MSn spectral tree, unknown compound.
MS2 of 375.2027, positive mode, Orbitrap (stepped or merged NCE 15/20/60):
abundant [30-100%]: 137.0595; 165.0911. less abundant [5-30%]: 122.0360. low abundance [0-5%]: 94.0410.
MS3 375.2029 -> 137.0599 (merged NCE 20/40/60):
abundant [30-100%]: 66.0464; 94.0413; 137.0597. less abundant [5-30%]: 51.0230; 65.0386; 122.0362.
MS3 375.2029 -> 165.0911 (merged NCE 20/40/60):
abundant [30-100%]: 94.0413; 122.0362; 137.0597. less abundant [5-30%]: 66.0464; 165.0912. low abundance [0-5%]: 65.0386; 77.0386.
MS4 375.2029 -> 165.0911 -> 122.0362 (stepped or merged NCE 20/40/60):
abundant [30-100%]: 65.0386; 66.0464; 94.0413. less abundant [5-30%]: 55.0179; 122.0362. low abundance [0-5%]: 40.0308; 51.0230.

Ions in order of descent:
C19H27N4O4+ -(C11H18N4O2)-> C8H9O2+
C19H27N4O4+ -(C9H14N4O2)-> C10H13O2+ -(C3H7)-> C7H6O2+
Adduct: [M+H]+
Formula: C19H26N4O4
Name: N-[(4-ethoxy-3-methoxyphenyl)methyl]-3-(3-methyl-1,2,4-oxadiazol-5-yl)piperidine-1-carboxamide
Smiles: CCOc1ccc(CNC(=O)N2CCCC(c3nc(C)no3)C2)cc1OC
